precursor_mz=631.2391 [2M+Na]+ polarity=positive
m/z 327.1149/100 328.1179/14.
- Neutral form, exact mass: 304.1245
- Which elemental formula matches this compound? C16H20N2O2S
- Precursor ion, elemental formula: C32H40N4NaO4S2+
- Instrument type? Bruker timsTOF Pro 2
- Which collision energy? 40 eV
- CCS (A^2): 264.1
